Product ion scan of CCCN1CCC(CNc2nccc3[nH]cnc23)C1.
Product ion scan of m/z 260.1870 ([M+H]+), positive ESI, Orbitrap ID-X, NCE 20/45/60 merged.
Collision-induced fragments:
260.187	100	C14H22N5+
201.113	10	C11H13N4+
189.113	4	C10H13N4+
147.066	22	C7H7N4+
135.066	3	C6H7N4+
126.128	37	C8H16N+
124.112	10	C8H14N+
120.055	6	C6H6N3+
98.096	4	C6H12N+
84.081	11	C5H10N+
82.065	3	C5H8N+
72.081	7	C4H10N+
70.065	3	C4H8N+
56.049	4	C3H6N+
55.054	11	C4H7+
